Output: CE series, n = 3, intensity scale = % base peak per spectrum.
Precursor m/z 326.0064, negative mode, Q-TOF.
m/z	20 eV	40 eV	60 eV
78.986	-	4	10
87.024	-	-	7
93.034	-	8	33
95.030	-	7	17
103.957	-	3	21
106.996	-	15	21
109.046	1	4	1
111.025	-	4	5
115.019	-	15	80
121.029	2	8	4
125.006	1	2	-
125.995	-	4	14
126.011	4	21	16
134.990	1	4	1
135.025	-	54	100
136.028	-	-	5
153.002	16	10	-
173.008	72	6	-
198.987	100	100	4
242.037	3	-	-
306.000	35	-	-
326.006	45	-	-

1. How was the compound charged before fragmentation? [M-H]-
2. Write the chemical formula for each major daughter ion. 306.000 C14H9ClNO3S-; 198.987 C8H4FO3S-; 173.008 C7H6FO2S-; 153.002 C7H5O2S-; 126.011 C6H5ClN-; 115.019 C8H3O-; 106.996 C6H3S-; 103.957 C2O3S-
3. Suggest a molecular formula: C14H11ClFNO3S
4. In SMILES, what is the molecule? O=C(CS(=O)(=O)c1ccccc1F)Nc1cccc(Cl)c1
